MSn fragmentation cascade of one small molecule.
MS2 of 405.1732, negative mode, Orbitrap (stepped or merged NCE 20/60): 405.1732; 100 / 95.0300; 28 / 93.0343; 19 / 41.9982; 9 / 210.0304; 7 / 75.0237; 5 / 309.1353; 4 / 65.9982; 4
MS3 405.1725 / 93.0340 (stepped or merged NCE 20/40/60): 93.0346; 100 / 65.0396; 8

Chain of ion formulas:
C23H22FN4O2-, minus C17H17FN4O gives C6H5O-
Question: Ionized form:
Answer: [M-H]-
Question: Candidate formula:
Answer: C23H23FN4O2
Question: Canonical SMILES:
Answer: O=C(Nc1c(C(=O)N2CCCCCC2)cnn1-c1ccccc1)c1cccc(F)c1
